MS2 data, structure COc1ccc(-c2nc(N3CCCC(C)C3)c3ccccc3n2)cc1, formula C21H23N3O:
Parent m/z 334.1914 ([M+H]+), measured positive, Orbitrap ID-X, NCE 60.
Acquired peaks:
334.191:999 319.168:449 291.173:474 264.113:272 252.113:316 237.102:377 235.086:396 222.078:193 206.084:239 194.083:124 98.096:158 55.054:153
